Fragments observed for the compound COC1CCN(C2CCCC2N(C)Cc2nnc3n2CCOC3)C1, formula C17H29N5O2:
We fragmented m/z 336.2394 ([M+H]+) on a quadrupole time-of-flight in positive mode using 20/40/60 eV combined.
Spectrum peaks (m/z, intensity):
STRONG, > 30 %	112.1129 [C7H14N+],168.1392 [C10H18NO+],336.2393 [C17H30N5O2+]
MEDIUM, 5–30 %	98.0970 [C6H12N+],110.0969 [C7H12N+],114.0921 [C6H12NO+],136.1128 [C9H14N+],166.1235 [C10H16NO+],211.1809 [C12H23N2O+],235.1557 [C12H19N4O+]
